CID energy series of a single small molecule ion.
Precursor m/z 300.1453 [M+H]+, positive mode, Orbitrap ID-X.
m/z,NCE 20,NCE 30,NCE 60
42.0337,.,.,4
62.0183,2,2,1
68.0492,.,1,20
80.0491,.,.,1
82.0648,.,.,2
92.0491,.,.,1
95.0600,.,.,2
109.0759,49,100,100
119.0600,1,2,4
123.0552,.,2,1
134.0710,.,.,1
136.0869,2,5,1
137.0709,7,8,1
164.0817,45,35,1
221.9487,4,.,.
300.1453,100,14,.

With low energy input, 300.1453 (C15H18N5O2+) is the prominent product ion; with high energy input, 109.0759 (C6H9N2+) is.
Give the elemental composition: C15H17N5O2. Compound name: 2-(1,3-dimethyl-1H-pyrazol-4-yl)-N-[3-(furan-2-yl)-1-methyl-1H-pyrazol-4-yl]acetamide. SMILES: Cc1nn(C)cc1CC(=O)Nc1cn(C)nc1-c1ccco1.
